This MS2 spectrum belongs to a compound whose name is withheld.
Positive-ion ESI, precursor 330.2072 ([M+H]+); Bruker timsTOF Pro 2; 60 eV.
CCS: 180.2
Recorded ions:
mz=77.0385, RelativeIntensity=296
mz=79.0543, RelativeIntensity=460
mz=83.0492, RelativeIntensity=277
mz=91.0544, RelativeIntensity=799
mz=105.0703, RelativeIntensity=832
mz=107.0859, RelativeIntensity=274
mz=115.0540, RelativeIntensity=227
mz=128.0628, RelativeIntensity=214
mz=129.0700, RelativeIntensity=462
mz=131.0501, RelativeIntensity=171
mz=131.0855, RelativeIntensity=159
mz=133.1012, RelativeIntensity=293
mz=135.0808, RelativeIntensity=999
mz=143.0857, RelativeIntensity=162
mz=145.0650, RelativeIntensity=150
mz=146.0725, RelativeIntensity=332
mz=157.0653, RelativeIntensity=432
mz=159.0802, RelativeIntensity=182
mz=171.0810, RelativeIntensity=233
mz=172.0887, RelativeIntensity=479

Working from [M+H]+: M = 330.2072 - 1.0073 = 329.1999 Da.
Q: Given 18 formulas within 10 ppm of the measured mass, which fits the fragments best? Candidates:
C20H27NO3 +2.5 ppm, 100%
C18H24FN5 -5.0 ppm, 84%
C13H24FN7O2 +7.2 ppm, 75%
m/z 131.0501 -> C9H7O+ (from C20H27NO3); no match within C18H24FN5.
Fragment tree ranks C20H27NO3 first (+2.5 ppm, RDBE 8).
Fragment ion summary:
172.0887 C12H12O+, loss of C8H16NO2
157.0653 C11H9O+, loss of C9H19NO2
146.0725 C10H10O+, loss of C10H18NO2
135.0808 C9H11O+, loss of C11H17NO2
129.0700 C10H9+, loss of C10H19NO3
105.0703 C8H9+, loss of C12H19NO3
91.0544 C7H7+, loss of C13H21NO3; benzyl/tropylium
79.0543 C6H7+, loss of C14H21NO3
77.0385 C6H5+, loss of C14H23NO3; phenyl
Pieces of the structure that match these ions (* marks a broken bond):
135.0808 *COc1cc(C)ccc1C*
105.0703 *Cc1ccc(C)cc1*
91.0544 *c1ccc(C)cc1*
79.0543 *CC1C=CCC1
Formula C20H27NO3 - structure Cc1ccc(CNC(=O)CC2C=CCC2)c(OCC2CCOC2)c1.
